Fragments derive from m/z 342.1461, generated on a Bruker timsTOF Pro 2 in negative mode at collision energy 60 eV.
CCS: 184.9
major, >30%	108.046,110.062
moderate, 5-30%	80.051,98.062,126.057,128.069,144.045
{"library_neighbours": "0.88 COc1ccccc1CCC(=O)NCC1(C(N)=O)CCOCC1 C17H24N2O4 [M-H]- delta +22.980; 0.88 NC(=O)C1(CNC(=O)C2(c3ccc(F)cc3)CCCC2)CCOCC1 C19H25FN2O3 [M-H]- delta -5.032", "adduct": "[M-H]-", "formula": "C18H21N3O4", "rdbe": "10", "smiles": "COc1nc(C(=O)NCC2(C(N)=O)CCOCC2)cc2ccccc12"}
